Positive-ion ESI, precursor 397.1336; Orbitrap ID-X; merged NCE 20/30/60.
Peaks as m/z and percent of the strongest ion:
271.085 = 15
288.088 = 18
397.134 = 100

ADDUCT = [M+Na]+
FORMULA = C20H20F2N2O3
FRAGMENTS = 288.088 C13H14FN2NaO3+, 271.085 C13H13FN2NaO2+
SMILES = O=C(NOCc1ccc(F)cc1)C1CCCN(C(=O)c2ccc(F)cc2)C1
